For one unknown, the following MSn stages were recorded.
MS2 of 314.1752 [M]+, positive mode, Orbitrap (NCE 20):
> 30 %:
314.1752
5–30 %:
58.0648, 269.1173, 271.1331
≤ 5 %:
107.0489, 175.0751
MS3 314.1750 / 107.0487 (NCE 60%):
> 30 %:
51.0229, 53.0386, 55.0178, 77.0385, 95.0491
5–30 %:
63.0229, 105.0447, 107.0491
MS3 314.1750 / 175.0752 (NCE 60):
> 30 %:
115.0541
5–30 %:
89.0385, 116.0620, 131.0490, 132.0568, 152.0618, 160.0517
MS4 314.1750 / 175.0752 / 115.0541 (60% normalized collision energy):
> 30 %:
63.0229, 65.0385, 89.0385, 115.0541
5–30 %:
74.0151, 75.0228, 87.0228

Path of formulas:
C19H24NO3+, minus C12H17NO2 gives C7H7O+
C19H24NO3+, minus C8H13NO gives C11H11O2+, minus C2H4O2 gives C9H7+
{"formula": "C19H24NO3+", "class": "Organoheterocyclic compounds > Isoquinolines and derivatives", "np_class": "Alkaloids; Tyrosine alkaloids; Isoquinoline alkaloids", "name": "Magnocurarine", "smiles": "COc1cc2c(cc1O)C(Cc1ccc(O)cc1)[N+](C)(C)CC2"}
